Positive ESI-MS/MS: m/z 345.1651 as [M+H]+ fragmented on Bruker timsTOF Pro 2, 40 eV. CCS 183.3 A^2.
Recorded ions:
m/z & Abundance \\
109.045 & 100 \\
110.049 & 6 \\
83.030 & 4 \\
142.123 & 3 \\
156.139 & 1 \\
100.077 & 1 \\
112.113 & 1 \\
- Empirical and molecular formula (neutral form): C16H25FN2O3S
- Which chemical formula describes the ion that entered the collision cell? C16H26FN2O3S+
- To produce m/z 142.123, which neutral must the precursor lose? C8H10FNO2S
- Any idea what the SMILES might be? CC(C)CN1CCOC(CNS(=O)(=O)Cc2ccc(F)cc2)C1
- Title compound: 1-(4-fluorophenyl)-N-{[4-(2-methylpropyl)morpholin-2-yl]methyl}methanesulfonamide
